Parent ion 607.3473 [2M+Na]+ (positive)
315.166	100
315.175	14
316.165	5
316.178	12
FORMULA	C16H24N2O3
INSTRUMENT	Bruker timsTOF Pro 2
COLLISION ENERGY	40 eV
CCS	268.4
